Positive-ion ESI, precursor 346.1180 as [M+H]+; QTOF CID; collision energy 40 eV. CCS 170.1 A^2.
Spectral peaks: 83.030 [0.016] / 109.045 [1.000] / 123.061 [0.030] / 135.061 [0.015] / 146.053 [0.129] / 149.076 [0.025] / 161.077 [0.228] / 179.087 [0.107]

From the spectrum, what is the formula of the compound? C15H15F4N3O2. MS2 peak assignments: 109.045 C7H6F+. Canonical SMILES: n1oc(CNC(=O)CC(C)Cc2cccc(F)c2)nc1C(F)(F)F.
